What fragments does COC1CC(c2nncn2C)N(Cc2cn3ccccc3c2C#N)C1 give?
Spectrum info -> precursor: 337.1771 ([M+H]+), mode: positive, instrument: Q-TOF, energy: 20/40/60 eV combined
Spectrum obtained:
Strong (above 30% of base peak) at m/z 155.0609	254.1294.
Medium (5-30%) at m/z 128.0498	222.1031.
Weak (below 5%) at m/z 101.0390.
Ion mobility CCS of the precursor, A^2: 178.9
